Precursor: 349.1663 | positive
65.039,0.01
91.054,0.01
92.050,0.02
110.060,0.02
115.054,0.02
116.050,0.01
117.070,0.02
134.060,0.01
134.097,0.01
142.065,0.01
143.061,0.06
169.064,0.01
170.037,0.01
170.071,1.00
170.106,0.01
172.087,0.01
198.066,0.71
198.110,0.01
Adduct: [M+H]+
Candidate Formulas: C11H22FN8O2P (+0.8 ppm), C20H20N4O2 (+1.1 ppm), C16H28O6S (-4.7 ppm); 34 CHNOPSFCl formulas within 5 ppm
Formula: C20H20N4O2
Fragments: 198.066 C11H8N3O+, 170.071 C10H8N3+, 143.061 C9H7N2+
Smiles: c1(Nc2ccc(C(=O)NC(C)C(O)c3ccccc3)cc2)ncccn1
Instrument: Orbitrap ID-X
Collision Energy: NCE 60
